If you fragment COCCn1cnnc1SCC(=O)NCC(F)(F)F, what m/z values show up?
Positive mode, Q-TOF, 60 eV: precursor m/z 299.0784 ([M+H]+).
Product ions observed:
144.009 5 C3H5F3NS+
128.028 19 C4H6N3S+
118.032 22
114.013 43 C3H4N3S+
112.037 19 C3H5F3N+
110.020 10 C3H3F3N+
101.004 8
100.037 23 C2H5F3N+
92.031 24 C3H4F2N+
86.006 100 C3H4NS+
80.031 12 C2H4F2N+
70.040 17 C2H4N3+
